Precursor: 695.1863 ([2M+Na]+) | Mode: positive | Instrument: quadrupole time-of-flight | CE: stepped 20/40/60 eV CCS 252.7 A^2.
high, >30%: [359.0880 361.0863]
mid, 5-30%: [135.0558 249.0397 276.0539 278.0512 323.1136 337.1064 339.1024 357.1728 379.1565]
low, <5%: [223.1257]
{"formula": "C15H17ClN4O3", "smiles": "O=C(NCCO)c1ccc(NCc2noc(C3CC3)n2)cc1Cl"}
